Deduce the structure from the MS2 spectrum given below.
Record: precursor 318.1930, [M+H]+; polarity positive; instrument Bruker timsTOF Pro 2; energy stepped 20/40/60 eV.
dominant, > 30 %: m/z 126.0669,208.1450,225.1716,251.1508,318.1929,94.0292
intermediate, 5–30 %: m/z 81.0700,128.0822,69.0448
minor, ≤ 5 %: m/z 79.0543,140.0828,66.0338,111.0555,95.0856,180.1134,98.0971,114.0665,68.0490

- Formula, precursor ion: C16H24N5O2+
- Assigned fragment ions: 225.1716 C11H21N4O+; 208.1450 C11H18N3O+; 126.0669 C5H8N3O+
- Suggest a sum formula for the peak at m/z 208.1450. C11H18N3O+
- To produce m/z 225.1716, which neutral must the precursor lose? C5H3NO
- Formula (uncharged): C16H23N5O2
- Number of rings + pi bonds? 8
- Propose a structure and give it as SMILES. Cn1nc(CC2CCCCC2NC(=O)c2ccc[nH]2)n(C)c1=O
